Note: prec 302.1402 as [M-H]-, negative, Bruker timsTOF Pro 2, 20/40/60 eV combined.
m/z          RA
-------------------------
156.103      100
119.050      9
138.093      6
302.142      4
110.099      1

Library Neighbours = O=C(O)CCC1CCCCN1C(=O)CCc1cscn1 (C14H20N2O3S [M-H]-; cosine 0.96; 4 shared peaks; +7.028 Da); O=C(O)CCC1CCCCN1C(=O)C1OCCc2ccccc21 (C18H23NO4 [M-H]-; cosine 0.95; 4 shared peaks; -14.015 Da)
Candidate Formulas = C17H21NO4 (+1.4 ppm), C18H22FNS (+5.9 ppm), C17H22ClN3 (-9.1 ppm); 23 CHNOPSFCl formulas within 10 ppm
Formula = C17H21NO4
Fragments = 156.103 C8H14NO2-; 138.093 C8H12NO-; 119.050 C8H7O-
Smiles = c12ccccc1OCC2C(=O)N1CCCCC1CCC(=O)O
Name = 3-[1-(2,3-dihydro-1-benzofuran-3-carbonyl)piperidin-2-yl]propanoic acid
